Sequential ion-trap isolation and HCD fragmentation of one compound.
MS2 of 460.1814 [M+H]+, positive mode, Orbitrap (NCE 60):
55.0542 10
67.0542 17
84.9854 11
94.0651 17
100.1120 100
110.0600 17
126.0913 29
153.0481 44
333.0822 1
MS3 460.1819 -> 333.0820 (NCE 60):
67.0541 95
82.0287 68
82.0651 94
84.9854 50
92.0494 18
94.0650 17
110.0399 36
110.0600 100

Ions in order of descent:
C22H27FN5O3S+ -(C7H13NO)-> C15H14FN4O2S+
FORMULA: C22H26FN5O3S
CLASS: Benzenoids > Benzene and substituted derivatives > Anilides
SMILES: CC1CCN(C(=O)C2CCCN(C(=O)c3nnc(C(=O)Nc4ccc(F)cc4)s3)C2)CC1
NAME: N-(4-fluorophenyl)-5-[3-(4-methylpiperidine-1-carbonyl)piperidine-1-carbonyl]-1,3,4-thiadiazole-2-carboxamide
